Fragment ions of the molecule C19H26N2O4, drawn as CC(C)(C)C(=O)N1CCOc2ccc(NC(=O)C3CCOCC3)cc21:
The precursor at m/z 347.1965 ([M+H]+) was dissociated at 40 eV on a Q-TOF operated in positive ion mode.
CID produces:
Mz: [235.1448,151.0873,85.0649,150.0785,67.0549,121.0761,149.0711,245.1295,247.1440,329.1882]
RelativeIntensity: [100,58,30,10,10,5,4,2,2,2]
ion: ["C13H19N2O2+","C8H11N2O+","C5H9O+","C8H10N2O+","C5H7+","C7H9N2+","C8H9N2O+","C14H17N2O2+","C14H19N2O2+","C19H25N2O3+"]
Ion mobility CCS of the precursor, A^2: 187.9
